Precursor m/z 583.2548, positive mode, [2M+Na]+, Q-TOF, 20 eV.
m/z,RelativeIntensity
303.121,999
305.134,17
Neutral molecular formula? C16H16N4O
Precursor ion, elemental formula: C32H32N8NaO2+
Major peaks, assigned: 303.121 C16H16N4NaO+
